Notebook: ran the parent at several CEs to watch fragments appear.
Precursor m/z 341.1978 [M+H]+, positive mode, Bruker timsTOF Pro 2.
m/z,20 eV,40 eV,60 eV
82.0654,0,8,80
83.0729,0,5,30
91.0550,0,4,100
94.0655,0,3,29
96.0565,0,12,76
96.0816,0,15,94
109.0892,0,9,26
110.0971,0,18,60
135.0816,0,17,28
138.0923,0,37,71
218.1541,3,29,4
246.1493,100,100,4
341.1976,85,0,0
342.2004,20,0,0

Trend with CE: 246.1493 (C15H20NO2+) dominant early, 91.0550 (C7H7+) dominant late.
FRAGMENTS: 246.1493 C15H20NO2+; 218.1541 C14H20NO+; 138.0923 C8H12NO+; 135.0816 C9H11O+; 110.0971 C7H12N+; 109.0892 C7H11N+; 96.0816 C6H10N+; 96.0565 C4H6N3+
FORMULA: C19H24N4O2
SMILES: Cc1cccc(OCCN2CCC(C(=O)Nc3ncccn3)CC2)c1
